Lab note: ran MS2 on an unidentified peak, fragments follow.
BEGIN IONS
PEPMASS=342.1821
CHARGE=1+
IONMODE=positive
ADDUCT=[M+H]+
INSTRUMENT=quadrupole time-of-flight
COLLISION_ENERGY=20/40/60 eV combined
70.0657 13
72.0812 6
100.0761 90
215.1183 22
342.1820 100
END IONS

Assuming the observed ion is [M+H]+, M is 342.1821 - 1.0073 = 341.1748 Da.
Note: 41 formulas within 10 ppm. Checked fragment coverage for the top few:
C12H23N9OS +0.6 ppm, 100%
C17H28NO4P -2.3 ppm, 100%
C19H23N3O3 +2.6 ppm, 100%
C18H28ClNO3 -2.8 ppm, 100%
C17H20FN7 -4.7 ppm, 100%
Candidates C19H23N3O3 and C17H20FN7 share identical fragment coverage; final call C19H23N3O3 (+2.6 ppm, RDBE 10).
Product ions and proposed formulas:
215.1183 C13H15N2O+, loss of C6H9NO2
100.0761 C5H10NO+, loss of C14H14N2O2; methylene-morpholinium
72.0812 C4H10N+, loss of C15H14N2O3
70.0657 C4H8N+, loss of C15H16N2O3
Possible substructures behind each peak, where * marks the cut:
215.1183 *Nc1cccnc1Oc1cccc(C)c1C
100.0761 *C1CN(C)CCO1
72.0812 *CCN(C)C*
70.0657 *CCN(C)C*
The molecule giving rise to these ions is c1(Oc2cccc(C)c2C)ncccc1NC(=O)C1CN(C)CCO1 (C19H23N3O3).
